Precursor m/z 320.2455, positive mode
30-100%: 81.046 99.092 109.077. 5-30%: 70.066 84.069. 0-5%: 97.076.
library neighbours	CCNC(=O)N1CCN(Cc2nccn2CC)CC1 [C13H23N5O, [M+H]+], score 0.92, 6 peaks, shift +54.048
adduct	[M+H]+
formula	C17H29N5O
precursor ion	C17H30N5O+
fragments	109.077 C6H9N2+; 99.092 C5H11N2+; 81.046 C4H5N2+
smiles	CCn1ccnc1CN1CCN(C(=O)NC2CCCCC2)CC1
instrument	Bruker timsTOF Pro 2
collision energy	60 eV
